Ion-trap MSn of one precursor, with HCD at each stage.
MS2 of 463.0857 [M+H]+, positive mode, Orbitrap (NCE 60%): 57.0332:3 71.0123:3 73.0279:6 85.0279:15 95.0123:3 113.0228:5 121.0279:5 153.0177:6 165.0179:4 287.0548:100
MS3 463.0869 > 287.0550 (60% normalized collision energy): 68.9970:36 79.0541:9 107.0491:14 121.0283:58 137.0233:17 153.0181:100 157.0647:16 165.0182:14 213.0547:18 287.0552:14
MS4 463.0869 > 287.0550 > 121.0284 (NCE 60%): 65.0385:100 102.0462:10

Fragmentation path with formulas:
C21H19O12+ -(C6H8O6)-> C15H11O6+
- What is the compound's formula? C21H18O12
- npclassifier: Shikimates and Phenylpropanoids / Flavonoids
- Record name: Kaempferol 3-O-glucuronide
- Propose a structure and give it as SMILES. Oc1cc(O)c2c(=O)c(OC3OC(C(=O)O)C(O)C(O)C3O)c(-c3ccc(O)cc3)oc2c1
- Has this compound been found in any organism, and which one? Centella asiatica, Phaseolus vulgaris, among others
